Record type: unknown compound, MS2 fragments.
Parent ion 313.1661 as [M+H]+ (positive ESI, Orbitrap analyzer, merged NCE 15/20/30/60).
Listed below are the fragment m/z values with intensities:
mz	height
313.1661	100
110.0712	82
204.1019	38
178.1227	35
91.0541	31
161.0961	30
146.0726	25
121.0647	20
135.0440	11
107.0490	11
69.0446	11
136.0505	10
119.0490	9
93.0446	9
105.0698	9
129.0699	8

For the [M+H]+ case the neutral comes to 313.1661 - 1.0073 = 312.1588 Da.
At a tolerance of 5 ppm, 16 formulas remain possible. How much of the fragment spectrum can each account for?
C8H22FN8O2P +0.3 ppm, 67%
C17H20N4O2 +0.6 ppm, 100%
C14H21FN4O3 -3.0 ppm, 100%
C12H21ClN8 +3.4 ppm, 54%
C15H25N2O3P -4.7 ppm, 73%
Fragment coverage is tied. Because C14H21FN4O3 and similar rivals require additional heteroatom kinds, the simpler C17H20N4O2 is chosen (+0.6 ppm; RDBE 10).
Explaining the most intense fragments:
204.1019 C12H14NO2+, loss of C5H7N3
178.1227 C11H16NO+, loss of C6H5N3O
161.0961 C11H13O+, loss of C6H8N4O
146.0726 C10H10O+, loss of C7H11N4O
121.0647 C8H9O+, loss of C9H12N4O
110.0712 C5H8N3+, loss of C12H13NO2
91.0541 C7H7+, loss of C10H14N4O2; benzyl/tropylium
Each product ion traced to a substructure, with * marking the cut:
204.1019 *C(=O)N1CCCC1c1ccc(OC)cc1
178.1227 *N1CCCC1c1ccc(OC)cc1
161.0961 *CCCC(*)c1ccc(OC)cc1
146.0726 *CCC(*)c1ccc(OC)cc1
Record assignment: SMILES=COc1ccc(C2CCCN2C(=O)Nc2ccnc(C)n2)cc1; formula=C17H20N4O2
